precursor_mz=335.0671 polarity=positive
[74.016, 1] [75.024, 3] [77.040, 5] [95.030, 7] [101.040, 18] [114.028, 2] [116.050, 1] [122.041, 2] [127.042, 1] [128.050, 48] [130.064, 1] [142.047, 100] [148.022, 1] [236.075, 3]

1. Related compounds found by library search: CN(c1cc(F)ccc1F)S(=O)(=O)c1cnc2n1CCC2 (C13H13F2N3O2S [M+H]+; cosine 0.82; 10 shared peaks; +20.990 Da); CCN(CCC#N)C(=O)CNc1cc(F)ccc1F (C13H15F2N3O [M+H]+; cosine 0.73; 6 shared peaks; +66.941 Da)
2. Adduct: [M+H]+
3. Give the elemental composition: C16H12F2N2O2S
4. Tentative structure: CN(c1cc(F)ccc1F)S(=O)(=O)c1cccc2cccnc12
5. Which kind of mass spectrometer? Bruker timsTOF Pro 2
6. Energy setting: 60 eV
7. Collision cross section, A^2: 164.1
